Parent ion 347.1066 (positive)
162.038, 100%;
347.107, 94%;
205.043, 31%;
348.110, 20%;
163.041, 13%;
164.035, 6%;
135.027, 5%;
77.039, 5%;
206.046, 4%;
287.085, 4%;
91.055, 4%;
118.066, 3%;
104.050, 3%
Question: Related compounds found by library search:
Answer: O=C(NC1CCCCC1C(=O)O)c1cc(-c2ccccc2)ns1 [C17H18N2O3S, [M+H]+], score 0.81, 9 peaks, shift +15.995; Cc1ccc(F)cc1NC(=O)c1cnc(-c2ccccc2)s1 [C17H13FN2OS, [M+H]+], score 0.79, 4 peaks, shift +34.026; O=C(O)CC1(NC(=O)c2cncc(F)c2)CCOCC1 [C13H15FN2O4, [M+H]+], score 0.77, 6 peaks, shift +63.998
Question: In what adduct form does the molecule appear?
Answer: [M+H]+
Question: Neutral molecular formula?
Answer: C17H18N2O4S
Question: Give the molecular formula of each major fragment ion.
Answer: 287.085 C15H15N2O2S+; 205.043 C10H9N2OS+; 162.038 C9H8NS+; 91.055 C7H7+; 77.039 C6H5+
Question: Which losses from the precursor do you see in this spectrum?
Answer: C2H4O2 (acetic acid) to 287.085
Question: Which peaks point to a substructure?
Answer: 77.039 = phenyl
Question: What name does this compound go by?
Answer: 2-[4-(3-phenyl-1,2-thiazole-5-amido)oxan-4-yl]acetic acid
Question: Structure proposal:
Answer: c1ccccc1-c1cc(C(=O)NC2(CC(=O)O)CCOCC2)sn1
Question: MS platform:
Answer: Bruker timsTOF Pro 2
Question: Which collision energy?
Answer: 20/40/60 eV combined
Question: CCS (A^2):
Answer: 184.6
